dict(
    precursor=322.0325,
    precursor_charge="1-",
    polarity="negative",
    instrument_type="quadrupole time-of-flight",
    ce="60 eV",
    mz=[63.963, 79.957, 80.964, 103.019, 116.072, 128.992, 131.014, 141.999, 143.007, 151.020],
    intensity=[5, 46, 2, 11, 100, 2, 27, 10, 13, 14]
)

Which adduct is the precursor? [M-H]-
Formulas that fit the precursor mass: C12H15ClFNO4S (+1.1 ppm), C9H19ClFNO4S2 (-9.4 ppm), C9H10F5NO6 (-9.4 ppm); 87 CHNOPSFCl formulas within 10 ppm
Formula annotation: C12H15ClFNO4S
Deduce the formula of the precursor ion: C12H14ClFNO4S-
Best-matching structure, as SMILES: CCCN(CC(=O)O)S(=O)(=O)Cc1ccc(F)c(Cl)c1
Name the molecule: 2-[N-propyl(3-chloro-4-fluorophenyl)methanesulfonamido]acetic acid
